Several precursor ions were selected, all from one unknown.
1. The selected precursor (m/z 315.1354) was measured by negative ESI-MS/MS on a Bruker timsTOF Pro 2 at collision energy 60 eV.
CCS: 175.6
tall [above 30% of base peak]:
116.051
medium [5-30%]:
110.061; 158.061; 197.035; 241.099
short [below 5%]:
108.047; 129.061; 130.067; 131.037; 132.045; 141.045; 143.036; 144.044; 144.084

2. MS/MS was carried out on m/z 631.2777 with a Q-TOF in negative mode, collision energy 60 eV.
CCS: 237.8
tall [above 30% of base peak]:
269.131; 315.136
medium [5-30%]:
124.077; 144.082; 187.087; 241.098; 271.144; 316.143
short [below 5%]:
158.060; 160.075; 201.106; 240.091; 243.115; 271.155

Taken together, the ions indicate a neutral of 316.1427 from 315.1354 as [M-H]-, 316.1425 from 631.2777 as [2M-H]-.
Which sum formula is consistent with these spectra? C17H20N2O4. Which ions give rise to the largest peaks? from the [M-H]- precursor, 241.099 C14H13N2O2-, 197.035 C11H5N2O2-, 158.061 C10H8NO-, 116.051 C8H6N-, 110.061 C6H8NO-. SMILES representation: CCn1cc(C(=O)N2CCCC(O)(C(=O)O)C2)c2ccccc21.
